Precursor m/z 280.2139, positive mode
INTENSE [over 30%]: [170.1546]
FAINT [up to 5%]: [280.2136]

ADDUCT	[M+H]+
FORMULA	C14H25N5O
FRAGMENTS	170.1546 C10H20NO+
RDBE	5
NAME	4-tert-butyl-1-[(1-cyclopropyl-1H-1,2,3,4-tetrazol-5-yl)methyl]piperidin-3-ol
SMILES	CC(C)(C)C1CCN(Cc2nnnn2C2CC2)CC1O
INSTRUMENT	Bruker timsTOF Pro 2
COLLISION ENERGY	20 eV
CCS	171.6
